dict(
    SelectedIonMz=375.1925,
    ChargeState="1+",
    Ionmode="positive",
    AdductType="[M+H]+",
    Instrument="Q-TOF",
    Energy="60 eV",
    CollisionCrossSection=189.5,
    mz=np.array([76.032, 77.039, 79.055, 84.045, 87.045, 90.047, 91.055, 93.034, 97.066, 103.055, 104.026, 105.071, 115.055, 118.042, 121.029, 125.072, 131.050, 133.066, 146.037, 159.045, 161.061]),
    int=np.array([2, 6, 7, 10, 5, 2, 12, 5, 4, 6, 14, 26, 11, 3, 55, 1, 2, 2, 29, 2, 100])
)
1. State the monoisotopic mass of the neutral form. 374.1842
2. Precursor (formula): C20H27N2O5+
3. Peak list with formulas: 161.061 C10H9O2+; 146.037 C9H6O2+; 121.029 C7H5O2+; 105.071 C8H9+; 104.026 C7H4O+
4. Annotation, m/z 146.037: C9H6O2+
5. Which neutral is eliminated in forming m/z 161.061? C10H18N2O3
6. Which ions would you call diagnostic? 77.039 = phenyl
7. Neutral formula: C20H26N2O5
8. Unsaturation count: 9
9. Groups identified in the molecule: methoxy; urea; benzene ring; morpholine; furan
10. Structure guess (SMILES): COc1c(CNC(=O)N2CC(C)OC3(CCOCC3)C2)oc2ccccc12
